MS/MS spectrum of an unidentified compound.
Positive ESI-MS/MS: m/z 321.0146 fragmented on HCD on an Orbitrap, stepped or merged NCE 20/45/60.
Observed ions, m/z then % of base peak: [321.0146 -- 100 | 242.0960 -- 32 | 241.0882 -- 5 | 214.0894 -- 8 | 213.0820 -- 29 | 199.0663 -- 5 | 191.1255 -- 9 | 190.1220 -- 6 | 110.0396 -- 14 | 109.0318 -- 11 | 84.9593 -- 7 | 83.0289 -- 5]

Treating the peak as [M+H]+ leaves a neutral of 321.0146 - 1.0073 = 320.0073 Da.
Allowing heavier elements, C13H10BrFN4 fits at +0.1 ppm (RDBE 10).
Main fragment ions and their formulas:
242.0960 C13H11FN4+, loss of a bromine radical (Br)
241.0882 C13H10FN4+, loss of hydrogen bromide (BrH)
Each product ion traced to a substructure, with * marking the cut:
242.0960 *c1c(N)c(C)cc2nn(-c3ccc(F)cc3)nc12
241.0882 *c1c(N)c(C)cc2nn(-c3ccc(F)cc3)nc12
Our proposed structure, Cc1cc2nn(-c3ccc(F)cc3)nc2c(Br)c1N, matches the formula C13H10BrFN4.
